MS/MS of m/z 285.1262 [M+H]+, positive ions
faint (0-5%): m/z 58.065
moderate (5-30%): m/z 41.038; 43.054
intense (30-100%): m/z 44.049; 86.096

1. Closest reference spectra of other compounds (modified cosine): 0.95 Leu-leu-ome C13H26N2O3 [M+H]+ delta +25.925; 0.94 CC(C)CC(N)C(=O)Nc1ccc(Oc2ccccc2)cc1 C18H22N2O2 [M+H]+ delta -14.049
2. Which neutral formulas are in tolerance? C16H16F4 (+0.4 ppm), C13H20N2O3S (-1.9 ppm), C13H17F5O (-3.6 ppm); 15 CHNOPSFCl formulas within 5 ppm
3. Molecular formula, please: C13H20N2O3S
4. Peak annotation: 86.096 C5H12N+; 44.049 C2H6N+; 43.054 C3H7+; 41.038 C3H5+
5. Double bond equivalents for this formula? 5
6. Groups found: ester; amide; methoxy; secondary amine; thiophene
7. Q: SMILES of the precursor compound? CCCNC(C)C(=O)Nc1c(C)csc1C(=O)OC
8. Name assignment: Articaine
9. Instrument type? Orbitrap ID-X
10. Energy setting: 60% (normalized)
